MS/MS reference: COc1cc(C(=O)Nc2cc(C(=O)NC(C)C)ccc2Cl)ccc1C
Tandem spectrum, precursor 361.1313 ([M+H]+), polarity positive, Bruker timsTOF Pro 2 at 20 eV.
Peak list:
big peaks: 302.058 361.132 | mid-size peaks: 149.060 266.082 319.085 325.155 | small peaks: 123.081 197.012 239.059
